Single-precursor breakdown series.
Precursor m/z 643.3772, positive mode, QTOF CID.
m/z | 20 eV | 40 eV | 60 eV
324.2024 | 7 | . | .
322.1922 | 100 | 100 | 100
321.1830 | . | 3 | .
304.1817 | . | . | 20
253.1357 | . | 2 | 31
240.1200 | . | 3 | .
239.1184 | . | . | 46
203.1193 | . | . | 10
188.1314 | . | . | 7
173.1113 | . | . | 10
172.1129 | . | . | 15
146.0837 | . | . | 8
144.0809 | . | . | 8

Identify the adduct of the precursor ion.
[2M+H]+
Product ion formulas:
322.1922 C20H24N3O+, 304.1817 C20H22N3+, 253.1357 C16H17N2O+, 239.1184 C15H15N2O+, 203.1193 C12H15N2O+, 172.1129 C12H14N+
Predicted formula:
C20H23N3O
Canonical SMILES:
CCc1ccnc(C(=O)N2CC3CCCN3Cc3ccccc32)c1
